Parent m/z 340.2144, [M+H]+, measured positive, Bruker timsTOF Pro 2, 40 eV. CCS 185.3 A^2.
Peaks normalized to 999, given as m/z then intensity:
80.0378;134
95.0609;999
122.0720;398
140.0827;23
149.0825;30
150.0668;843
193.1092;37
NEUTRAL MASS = 339.2059
FRAGMENTS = 193.1092 C9H13N4O+; 150.0668 C7H8N3O+; 149.0825 C7H9N4+; 122.0720 C6H8N3+; 80.0378 C4H4N2+
FORMULA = C19H25N5O
SMILES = C(C)C1CN(c2ccccc2)CCN1C(=O)c1cnc(N(C)C)cn1
